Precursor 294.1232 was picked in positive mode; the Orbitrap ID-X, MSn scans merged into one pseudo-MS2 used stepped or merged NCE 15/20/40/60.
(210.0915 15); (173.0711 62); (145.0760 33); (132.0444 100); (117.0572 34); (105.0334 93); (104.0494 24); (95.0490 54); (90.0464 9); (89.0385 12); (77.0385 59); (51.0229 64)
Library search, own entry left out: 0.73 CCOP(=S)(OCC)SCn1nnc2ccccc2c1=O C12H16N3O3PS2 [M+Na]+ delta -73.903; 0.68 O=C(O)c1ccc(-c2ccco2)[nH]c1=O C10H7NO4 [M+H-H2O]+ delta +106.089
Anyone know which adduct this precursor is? [M+H]+
What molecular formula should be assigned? C17H15N3O2
Functional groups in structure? amide, benzene ring
Identify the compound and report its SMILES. Cc1noc(C(NC(=O)c2ccccc2)c2ccccc2)n1
